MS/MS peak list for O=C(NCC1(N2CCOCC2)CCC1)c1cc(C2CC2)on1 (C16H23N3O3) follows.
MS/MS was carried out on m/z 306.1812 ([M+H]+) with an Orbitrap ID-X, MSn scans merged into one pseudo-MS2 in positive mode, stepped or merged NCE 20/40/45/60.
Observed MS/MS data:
{306.1815: 100 (C16H24N3O3+); 219.1130: 15 (C12H15N2O2+); 154.0497: 70; 153.0657: 10 (C7H9N2O2+); 110.0598: 12 (C6H8NO+); 88.0754: 10 (C4H10NO+); 69.0333: 27 (C4H5O+); 53.0385: 10 (C4H5+)}
